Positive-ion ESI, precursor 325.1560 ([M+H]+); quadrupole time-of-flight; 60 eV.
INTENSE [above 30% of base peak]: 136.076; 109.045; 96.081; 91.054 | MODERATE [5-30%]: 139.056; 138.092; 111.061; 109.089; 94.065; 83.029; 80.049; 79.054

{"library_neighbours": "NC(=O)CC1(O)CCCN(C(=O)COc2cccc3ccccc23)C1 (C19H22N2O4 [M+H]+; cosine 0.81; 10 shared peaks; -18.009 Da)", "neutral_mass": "324.1485", "candidate_formulas": "C16H21FN2O4 (+0.6 ppm), C14H23F3N2OS (+1.2 ppm), C14H26FO5P (-4.5 ppm), C16H24N2O3S (-6.3 ppm), C14H20F4N2O2 (+8.1 ppm); 41 CHNOPSFCl formulas within 10 ppm", "formula": "C16H21FN2O4", "fragments": "138.092 C8H12NO+, 109.045 C7H6F+, 96.081 C6H10N+, 91.054 C7H7+, 83.029 C5H4F+", "smiles": "Cc1ccc(F)c(OCC(=O)N2CCCC(O)(CC(N)=O)C2)c1"}
